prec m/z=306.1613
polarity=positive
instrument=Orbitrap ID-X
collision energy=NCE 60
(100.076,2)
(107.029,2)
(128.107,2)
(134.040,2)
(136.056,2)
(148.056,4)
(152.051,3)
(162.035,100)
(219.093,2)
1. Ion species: [M+H]+
2. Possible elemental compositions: C16H20FN3O2 (+0.2 ppm), C13H24ClF4N (+2.2 ppm), C19H19N3O (+4.0 ppm); 12 CHNOPSFCl formulas within 5 ppm
3. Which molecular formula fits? C16H20FN3O2
4. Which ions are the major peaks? 162.035 C9H5FNO+
5. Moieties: amide; tertiary amine; benzene ring; indole; morpholine; aryl fluoride
6. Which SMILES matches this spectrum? O=C(NCCCN1CCOCC1)c1cc2cc(F)ccc2[nH]1
7. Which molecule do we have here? 5-fluoro-N-(3-morpholin-4-ylpropyl)-1H-indole-2-carboxamide
